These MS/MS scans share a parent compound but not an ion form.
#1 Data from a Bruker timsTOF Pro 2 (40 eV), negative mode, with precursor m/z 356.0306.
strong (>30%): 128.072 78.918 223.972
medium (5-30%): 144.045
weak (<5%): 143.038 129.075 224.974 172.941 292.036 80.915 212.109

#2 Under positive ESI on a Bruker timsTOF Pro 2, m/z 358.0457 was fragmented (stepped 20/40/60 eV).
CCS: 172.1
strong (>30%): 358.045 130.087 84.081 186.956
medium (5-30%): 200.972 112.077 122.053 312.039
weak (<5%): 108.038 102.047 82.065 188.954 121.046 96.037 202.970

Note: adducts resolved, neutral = 357.0379 from 356.0306 as [M-H]-; 357.0384 from 358.0457 as [M+H]+.
- Top-ranked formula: C15H17BrFNO3
- Formula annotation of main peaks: from the [M+H]+ precursor, 200.972 C8H7BrF+; 186.956 C7H5BrF+; 130.087 C6H12NO2+; 112.077 C6H10NO+; 84.081 C5H10N+
- Predicted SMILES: CC1(C(=O)O)CCN(C(=O)CCc2ccc(Br)cc2F)C1
